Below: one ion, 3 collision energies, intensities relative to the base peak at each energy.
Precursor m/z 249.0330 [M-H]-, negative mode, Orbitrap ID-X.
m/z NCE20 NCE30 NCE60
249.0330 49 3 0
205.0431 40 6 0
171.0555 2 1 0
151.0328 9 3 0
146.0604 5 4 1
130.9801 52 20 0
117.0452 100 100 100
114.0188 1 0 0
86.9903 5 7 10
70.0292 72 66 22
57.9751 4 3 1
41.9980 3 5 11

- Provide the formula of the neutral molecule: C11H10N2O3S
- Structure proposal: O=C(O)CC1SC(Nc2ccccc2)=NC1=O
